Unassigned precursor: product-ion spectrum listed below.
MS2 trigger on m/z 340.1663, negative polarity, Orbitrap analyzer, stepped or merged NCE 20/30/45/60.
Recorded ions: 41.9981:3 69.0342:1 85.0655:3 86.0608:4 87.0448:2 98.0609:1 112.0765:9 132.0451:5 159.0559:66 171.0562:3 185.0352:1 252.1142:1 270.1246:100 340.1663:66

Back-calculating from [M-H]-, 340.1663 + 1.0073 yields a neutral mass of 341.1736 Da.
20 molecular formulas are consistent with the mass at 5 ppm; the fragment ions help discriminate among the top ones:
C19H23N3O3 -1.1 ppm, 100%
C14H24ClN7O +1.4 ppm, 98%
C13H24N7O2P +2.0 ppm, 99%
C12H23N9OS -3.1 ppm, 98%
Top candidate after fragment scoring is C19H23N3O3 at -1.1 ppm with RDBE 10.
What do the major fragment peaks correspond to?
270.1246 C15H16N3O2-, loss of C4H6O
171.0562 C10H7N2O-, loss of C9H15NO2
159.0559 C9H7N2O-, loss of C10H15NO2
132.0451 C8H6NO-, loss of C11H16N2O2
112.0765 C6H10NO-, loss of C13H12N2O2
86.0608 C4H8NO-, loss of C15H14N2O2
41.9981 CNO-, loss of C18H22N2O2; cyanate
Annotated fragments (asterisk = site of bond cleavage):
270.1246 *N1CCCC(C(=O)Nc2cccc3c(=O)[nH]ccc23)C1
159.0559 *Nc1cccc2c(=O)[nH]ccc12
86.0608 *N(*)C(=O)CCC
Spectrum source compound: C1(C(=O)Nc2cccc3c(=O)[nH]ccc23)CCCN(C(=O)CCC)C1, C19H23N3O3.
